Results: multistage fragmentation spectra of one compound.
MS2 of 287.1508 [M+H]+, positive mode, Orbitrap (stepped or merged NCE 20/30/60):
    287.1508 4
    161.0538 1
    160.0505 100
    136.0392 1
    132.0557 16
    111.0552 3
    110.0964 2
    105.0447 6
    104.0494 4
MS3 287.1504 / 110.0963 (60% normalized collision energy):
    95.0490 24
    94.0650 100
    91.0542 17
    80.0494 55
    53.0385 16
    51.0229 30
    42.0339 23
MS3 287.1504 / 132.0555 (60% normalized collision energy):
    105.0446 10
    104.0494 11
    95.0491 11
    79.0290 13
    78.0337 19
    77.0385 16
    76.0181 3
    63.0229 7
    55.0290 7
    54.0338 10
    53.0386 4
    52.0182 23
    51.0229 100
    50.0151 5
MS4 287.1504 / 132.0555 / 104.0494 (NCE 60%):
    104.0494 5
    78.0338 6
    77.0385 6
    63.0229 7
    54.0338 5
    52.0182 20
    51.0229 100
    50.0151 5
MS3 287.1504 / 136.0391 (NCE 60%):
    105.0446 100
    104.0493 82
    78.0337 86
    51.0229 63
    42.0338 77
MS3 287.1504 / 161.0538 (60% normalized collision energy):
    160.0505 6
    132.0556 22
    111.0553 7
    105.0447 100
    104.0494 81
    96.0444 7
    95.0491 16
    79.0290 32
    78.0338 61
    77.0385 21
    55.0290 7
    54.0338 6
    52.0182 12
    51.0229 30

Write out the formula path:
C15H19N4O2+, minus C8H7N3O2 gives C7H12N+
C15H19N4O2+, minus C8H13NO2 gives C7H6N3+, minus N2 gives C7H6N+
C15H19N4O2+, minus C8H13N3 gives C7H6NO2+
- Empirical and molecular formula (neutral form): C15H18N4O2
- Structure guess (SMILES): CC1(C)OCC2CC21NC(=O)c1cnn2ccc(N)cc12
